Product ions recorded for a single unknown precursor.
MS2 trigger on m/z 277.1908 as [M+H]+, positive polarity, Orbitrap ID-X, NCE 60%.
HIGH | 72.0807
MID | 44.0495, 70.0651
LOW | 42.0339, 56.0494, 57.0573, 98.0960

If [M+H]+ is correct, the neutral compound is 277.1908 - 1.0073 = 276.1835 Da.
Taking C16H24N2O2 from the 4 candidates at 5 ppm (-0.9 ppm error, RDBE 6).
Reading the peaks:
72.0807 C4H10N+, loss of C12H15NO2
70.0651 C4H8N+, loss of C12H17NO2
57.0573 C3H7N+, loss of C13H18NO2
44.0495 C2H6N+, loss of C14H19NO2
42.0339 C2H4N+, loss of C14H21NO2
Each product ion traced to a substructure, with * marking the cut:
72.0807 *CCN(C)C
70.0651 *CCN(C)C
57.0573 *CN(C)C
The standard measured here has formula C16H24N2O2 and structure c1(NC(=O)C2CCCC2)cccc(OCCN(C)C)c1.
